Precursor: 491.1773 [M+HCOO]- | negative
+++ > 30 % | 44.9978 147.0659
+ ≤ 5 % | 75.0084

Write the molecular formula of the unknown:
C20H30O11
Give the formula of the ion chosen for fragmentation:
C21H31O13-
Annotate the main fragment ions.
147.0659 C6H11O4-, 75.0084 C2H3O3-, 44.9978 CHO2-
Which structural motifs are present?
ester; alcohol; methoxy; glycoside; benzene ring
Structural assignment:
CCC(C)(O)C(O)C(=O)OCc1ccc(OC2OC(CO)C(O)C(O)C2O)c(OC)c1
Instrument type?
Orbitrap ID-X
Collision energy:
NCE 30%
